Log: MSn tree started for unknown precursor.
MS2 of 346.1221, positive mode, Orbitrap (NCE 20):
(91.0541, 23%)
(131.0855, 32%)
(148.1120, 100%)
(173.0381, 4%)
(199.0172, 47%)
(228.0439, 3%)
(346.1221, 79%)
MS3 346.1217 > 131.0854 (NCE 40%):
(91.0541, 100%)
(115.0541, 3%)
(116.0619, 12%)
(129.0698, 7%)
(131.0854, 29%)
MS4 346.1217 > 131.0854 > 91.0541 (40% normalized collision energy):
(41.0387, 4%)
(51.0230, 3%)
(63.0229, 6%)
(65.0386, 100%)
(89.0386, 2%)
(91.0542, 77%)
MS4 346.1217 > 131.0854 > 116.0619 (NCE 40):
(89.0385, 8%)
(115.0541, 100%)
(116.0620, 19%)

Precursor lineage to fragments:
C17H20N3O3S+ -(C7H9N3O3S)-> C10H11+ -(C3H4)-> C7H7+
C17H20N3O3S+ -(C7H9N3O3S)-> C10H11+ -(CH3)-> C9H8+
Adduct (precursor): [M+H]+. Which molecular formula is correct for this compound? C17H19N3O3S. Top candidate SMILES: CC1(c2ccccc2)CN(C(=O)Nc2ccc(S(C)(=O)=O)cn2)C1.
